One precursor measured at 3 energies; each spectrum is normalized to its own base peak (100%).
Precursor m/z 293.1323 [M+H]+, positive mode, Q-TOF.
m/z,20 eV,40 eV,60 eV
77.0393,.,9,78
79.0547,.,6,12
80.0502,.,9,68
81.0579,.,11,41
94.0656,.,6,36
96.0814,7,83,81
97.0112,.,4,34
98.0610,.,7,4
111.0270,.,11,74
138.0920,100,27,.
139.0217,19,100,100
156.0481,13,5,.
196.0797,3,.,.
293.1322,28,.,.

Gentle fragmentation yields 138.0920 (C8H12NO+) as the main ion, while stronger fragmentation makes 139.0217 (C7H7OS+) the main ion.
MS2 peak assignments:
156.0481 C7H10NOS+, 139.0217 C7H7OS+, 138.0920 C8H12NO+, 111.0270 C6H7S+, 97.0112 C5H5S+, 96.0814 C6H10N+, 94.0656 C6H8N+, 80.0502 C5H6N+
Candidate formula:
C15H20N2O2S
Deduced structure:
CCc1ccsc1C(=O)NC(C)(C)c1c(C)noc1C
